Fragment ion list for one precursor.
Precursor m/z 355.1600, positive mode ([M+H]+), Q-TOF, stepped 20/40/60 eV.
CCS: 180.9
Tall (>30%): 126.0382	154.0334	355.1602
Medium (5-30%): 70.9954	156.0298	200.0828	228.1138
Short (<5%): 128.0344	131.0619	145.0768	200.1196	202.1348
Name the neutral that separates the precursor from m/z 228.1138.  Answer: C6H9NS. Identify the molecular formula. C19H22N4OS. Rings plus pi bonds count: 11. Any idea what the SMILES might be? N1(C(=O)c2sc(CC)nc2C)CCCN(c2ccccc2C#N)CC1.
